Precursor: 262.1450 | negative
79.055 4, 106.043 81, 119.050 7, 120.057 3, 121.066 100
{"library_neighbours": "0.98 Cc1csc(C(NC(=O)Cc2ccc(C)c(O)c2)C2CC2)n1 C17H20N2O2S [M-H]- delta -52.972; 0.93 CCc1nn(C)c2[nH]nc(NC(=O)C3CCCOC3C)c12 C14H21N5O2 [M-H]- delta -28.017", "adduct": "[M-H]-", "formula": "C15H21NO3", "fragments": "121.066 C8H9O-; 119.050 C8H7O-; 106.043 C7H6O-; 79.055 C6H7-", "smiles": "Cc1ccc(CC(=O)NC2CCCCC2O)cc1O", "instrument": "Bruker timsTOF Pro 2", "collision_energy": "60 eV", "ccs": "167.6"}
